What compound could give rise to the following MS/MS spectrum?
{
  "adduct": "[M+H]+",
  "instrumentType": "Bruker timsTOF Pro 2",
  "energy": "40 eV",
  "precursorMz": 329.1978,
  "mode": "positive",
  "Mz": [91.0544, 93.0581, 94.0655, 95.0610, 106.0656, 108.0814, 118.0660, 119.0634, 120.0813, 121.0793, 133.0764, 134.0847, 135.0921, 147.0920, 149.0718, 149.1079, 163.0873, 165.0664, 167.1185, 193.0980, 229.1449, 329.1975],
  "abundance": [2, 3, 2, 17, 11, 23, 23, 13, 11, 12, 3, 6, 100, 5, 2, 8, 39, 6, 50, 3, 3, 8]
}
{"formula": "C18H24N4O2", "rdbe": "9", "groups": "amide; pyridine; pyrazole", "smiles": "CCc1cnccc1CNC(=O)C1CCCOC1c1cnn(C)c1"}
